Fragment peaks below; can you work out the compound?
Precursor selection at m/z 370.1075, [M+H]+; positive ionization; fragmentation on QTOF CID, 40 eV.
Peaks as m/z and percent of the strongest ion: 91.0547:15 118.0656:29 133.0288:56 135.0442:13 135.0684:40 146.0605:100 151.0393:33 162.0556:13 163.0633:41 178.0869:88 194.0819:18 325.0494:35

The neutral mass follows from [M+H]+ as 370.1075 - 1.0073 = 369.1002 Da.
121 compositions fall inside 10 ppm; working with C15H19N3O6S (+2.1 ppm; RDBE 8).
Observed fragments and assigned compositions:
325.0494 C13H13N2O6S+, loss of dimethylamine or ethylamine (C2H7N)
178.0869 C10H12NO2+, loss of C5H8N2O4S
163.0633 C9H9NO2+, loss of C6H11N2O4S
162.0556 C9H8NO2+, loss of C6H12N2O4S
146.0605 C9H8NO+, loss of C6H12N2O5S
135.0684 C8H9NO+, loss of C7H11N2O5S
133.0288 C8H5O2+, loss of C7H15N3O4S
118.0656 C8H8N+, loss of C7H12N2O6S
91.0547 C7H7+, loss of C8H13N3O6S
We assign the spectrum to 2-methoxy-N,N-dimethyl-5-[(1-methyl-2,5-dioxopyrrolidin-3-yl)sulfamoyl]benzamide, formula C15H19N3O6S, SMILES COc1ccc(S(=O)(=O)NC2CC(=O)N(C)C2=O)cc1C(=O)N(C)C.
